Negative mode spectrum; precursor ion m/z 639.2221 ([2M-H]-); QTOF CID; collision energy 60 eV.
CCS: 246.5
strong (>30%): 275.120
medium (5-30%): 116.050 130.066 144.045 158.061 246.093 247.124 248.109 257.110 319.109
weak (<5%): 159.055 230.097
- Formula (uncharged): C19H16N2O3
- What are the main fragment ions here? 275.120 C18H15N2O-; 257.110 C18H13N2-; 248.109 C17H14NO-; 246.093 C17H12NO-; 158.061 C10H8NO-; 144.045 C9H6NO-; 130.066 C9H8N-; 116.050 C8H6N-
- Predicted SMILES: N#CCc1cccc(C(=O)N2Cc3ccccc3CC2C(=O)O)c1
